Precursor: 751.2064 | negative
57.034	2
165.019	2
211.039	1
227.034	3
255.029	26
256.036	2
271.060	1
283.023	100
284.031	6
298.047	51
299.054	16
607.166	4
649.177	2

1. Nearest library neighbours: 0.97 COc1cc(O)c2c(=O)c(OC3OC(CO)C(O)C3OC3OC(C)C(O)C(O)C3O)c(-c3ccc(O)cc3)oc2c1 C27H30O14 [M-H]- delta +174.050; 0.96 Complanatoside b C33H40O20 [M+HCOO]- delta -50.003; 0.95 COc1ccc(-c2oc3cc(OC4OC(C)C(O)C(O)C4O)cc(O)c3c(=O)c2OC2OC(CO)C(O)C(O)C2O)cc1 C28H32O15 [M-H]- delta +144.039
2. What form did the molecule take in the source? [M-H]-
3. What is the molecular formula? C34H40O19
4. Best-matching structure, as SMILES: COc1cc(O)c2c(=O)c(OC3OC(COC(=O)CC(C)(O)CC(=O)O)C(OC4OC(C)C(O)C(O)C4O)C(O)C3O)c(-c3ccc(O)cc3)oc2c1
5. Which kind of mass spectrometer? Orbitrap ID-X
6. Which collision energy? merged NCE 20/30/60
